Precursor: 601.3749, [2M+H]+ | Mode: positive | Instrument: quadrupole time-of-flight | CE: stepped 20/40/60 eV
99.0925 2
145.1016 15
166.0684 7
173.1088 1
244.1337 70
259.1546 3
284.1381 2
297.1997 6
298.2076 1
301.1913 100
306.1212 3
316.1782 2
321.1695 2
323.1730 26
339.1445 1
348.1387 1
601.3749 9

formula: C18H24N2O2
groups: amide, lactam, benzene ring, pyrrolidine
smiles: CC1(C)NC(=O)CC1C(=O)N1CCCC1(C)c1ccccc1
